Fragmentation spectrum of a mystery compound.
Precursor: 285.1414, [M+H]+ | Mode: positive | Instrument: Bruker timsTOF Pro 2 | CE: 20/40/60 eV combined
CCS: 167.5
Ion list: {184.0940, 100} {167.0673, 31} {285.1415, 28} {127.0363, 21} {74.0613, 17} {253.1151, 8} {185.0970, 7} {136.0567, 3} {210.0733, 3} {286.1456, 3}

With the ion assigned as [M+H]+, the free molecule has mass 285.1414 - 1.0073 = 284.1341.
Got 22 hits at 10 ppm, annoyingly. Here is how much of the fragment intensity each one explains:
C9H24N4O2S2 +0.2 ppm, 84%
C9H16N8O3 -1.5 ppm, 84%
C14H18F2N2O2 +1.7 ppm, 86%
Record: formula C14H18F2N2O2; mass accuracy +1.7 ppm; RDBE 6; chosen by fragment support.
Observed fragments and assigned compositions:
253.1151 C13H15F2N2O+, loss of methanol (CH4O)
184.0940 C10H12F2N+, loss of C4H7NO2
167.0673 C10H9F2+, loss of C4H10N2O2
127.0363 C7H5F2+, loss of C7H14N2O2
74.0613 C3H8NO+, loss of C11H11F2NO
Matched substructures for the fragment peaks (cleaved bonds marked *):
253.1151 *CC(N)C(=O)N1CCc2c(F)cc(F)cc2C1C
184.0940 *N1CCc2c(F)cc(F)cc2C1C
167.0673 *CCc1c(F)cc(F)cc1C(*)C
127.0363 *Cc1c(*)cc(F)cc1F
Compound: 2-amino-1-(5,7-difluoro-1-methyl-1,2,3,4-tetrahydroisoquinolin-2-yl)-3-methoxypropan-1-one. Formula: C14H18F2N2O2. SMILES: COCC(N)C(=O)N1CCc2c(F)cc(F)cc2C1C.
